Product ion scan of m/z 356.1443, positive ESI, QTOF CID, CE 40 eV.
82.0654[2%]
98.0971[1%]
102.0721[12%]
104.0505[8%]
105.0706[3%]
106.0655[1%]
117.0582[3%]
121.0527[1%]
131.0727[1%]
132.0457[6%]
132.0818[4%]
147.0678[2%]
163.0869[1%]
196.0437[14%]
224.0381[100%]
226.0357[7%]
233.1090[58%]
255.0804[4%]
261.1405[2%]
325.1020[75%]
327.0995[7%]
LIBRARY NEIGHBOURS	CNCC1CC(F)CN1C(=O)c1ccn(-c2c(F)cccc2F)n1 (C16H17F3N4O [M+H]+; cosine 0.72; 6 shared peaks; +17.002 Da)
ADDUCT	[M+H]+
NEUTRAL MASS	355.1366
CANDIDATE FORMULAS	C18H26ClNO2S (-0.7 ppm), C16H22FN3O3S (+1.2 ppm), C10H22ClF4N5O2 (-7.9 ppm); 71 CHNOPSFCl formulas within 10 ppm
FORMULA	C16H22FN3O3S
GROUPS	amide; secondary amine; aniline nitrogen; sulfonamide; benzene ring; pyrrolidine
SMILES	CNCC1CC(F)CN1C(=O)c1cccc(N2CCCS2(=O)=O)c1
